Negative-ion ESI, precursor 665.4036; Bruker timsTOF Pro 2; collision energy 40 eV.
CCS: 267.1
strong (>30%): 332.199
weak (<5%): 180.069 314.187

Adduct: [2M-H]-
What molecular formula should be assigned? C18H27N3O3
Interpreted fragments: 332.199 C18H26N3O3-
Unsaturation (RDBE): 7
Structure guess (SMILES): CCC(CC)n1nc(C)cc1C(=O)NC1CC2CC(C(=O)O)CC21
